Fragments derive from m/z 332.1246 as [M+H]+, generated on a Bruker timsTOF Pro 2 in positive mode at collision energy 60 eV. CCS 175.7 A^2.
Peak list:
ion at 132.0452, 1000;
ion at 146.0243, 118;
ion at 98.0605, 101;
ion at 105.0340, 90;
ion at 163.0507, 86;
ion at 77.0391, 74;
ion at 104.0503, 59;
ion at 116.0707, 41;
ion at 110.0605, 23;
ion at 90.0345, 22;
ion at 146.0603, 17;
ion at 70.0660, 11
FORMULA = C16H17N3O5
GROUPS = carboxylic acid; amide; benzene ring; pyrrolidine; pyrimidine
SMILES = O=C(O)C1CCN(C(=O)CCn2c(=O)[nH]c(=O)c3ccccc32)C1
